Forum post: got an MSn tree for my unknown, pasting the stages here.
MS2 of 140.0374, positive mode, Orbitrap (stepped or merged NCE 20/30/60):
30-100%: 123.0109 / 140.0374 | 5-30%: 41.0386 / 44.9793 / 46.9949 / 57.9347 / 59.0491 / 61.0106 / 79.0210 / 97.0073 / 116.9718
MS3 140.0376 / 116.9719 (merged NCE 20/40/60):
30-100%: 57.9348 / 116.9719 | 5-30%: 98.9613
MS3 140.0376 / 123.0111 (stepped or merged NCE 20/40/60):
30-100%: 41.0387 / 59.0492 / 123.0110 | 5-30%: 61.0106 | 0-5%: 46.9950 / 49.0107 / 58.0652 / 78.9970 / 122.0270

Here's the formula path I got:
C3H10NO3S+, minus H3N gives C3H7O3S+
adduct	[M+H]+
formula	C3H9NO3S
smiles	NCCCS(=O)(=O)O
name	3-Amino-1-propanesulfonic acid
